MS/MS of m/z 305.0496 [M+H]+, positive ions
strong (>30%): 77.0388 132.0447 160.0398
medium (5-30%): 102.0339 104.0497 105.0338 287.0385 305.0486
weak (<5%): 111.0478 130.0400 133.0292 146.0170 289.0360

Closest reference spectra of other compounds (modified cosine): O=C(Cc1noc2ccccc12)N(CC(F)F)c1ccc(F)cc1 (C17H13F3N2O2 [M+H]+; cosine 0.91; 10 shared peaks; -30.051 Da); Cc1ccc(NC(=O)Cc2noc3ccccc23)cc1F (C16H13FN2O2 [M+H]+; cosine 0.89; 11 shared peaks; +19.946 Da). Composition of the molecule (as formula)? C15H10ClFN2O2. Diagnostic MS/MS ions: 77.0388 = phenyl. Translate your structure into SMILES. O=C(Cc1noc2ccccc12)Nc1ccc(Cl)c(F)c1. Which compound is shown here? 2-(1,2-benzoxazol-3-yl)-N-(4-chloro-3-fluorophenyl)acetamide. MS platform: Bruker timsTOF Pro 2. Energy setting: 20/40/60 eV combined. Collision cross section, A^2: 168.2.
